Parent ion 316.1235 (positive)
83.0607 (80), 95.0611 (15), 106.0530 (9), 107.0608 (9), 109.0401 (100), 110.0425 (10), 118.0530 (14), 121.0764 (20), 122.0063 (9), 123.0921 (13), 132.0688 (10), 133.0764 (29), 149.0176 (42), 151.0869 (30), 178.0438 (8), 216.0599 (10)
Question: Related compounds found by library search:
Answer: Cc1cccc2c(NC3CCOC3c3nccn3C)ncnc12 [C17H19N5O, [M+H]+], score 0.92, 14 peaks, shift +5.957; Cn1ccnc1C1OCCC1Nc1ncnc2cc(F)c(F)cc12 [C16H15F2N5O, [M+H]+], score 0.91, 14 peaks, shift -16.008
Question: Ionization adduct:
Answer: [M+H]+
Question: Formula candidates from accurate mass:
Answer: C15H17N5OS (+2.7 ppm), C9H20Cl2FN7 (+6.7 ppm), C12H27ClNO2PS (-8.4 ppm), C15H14FN5O2 (+9.7 ppm); 42 CHNOPSFCl formulas within 10 ppm
Question: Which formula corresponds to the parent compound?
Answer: C15H17N5OS
Question: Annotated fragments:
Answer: 149.0176 C7H5N2S+; 109.0401 C5H5N2O+; 83.0607 C4H7N2+
Question: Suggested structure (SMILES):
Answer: Cc1cc2c(NC3CCOC3c3nccn3C)ncnc2s1
Question: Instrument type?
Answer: Bruker timsTOF Pro 2
Question: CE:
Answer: 60 eV
Question: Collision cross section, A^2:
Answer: 172.7
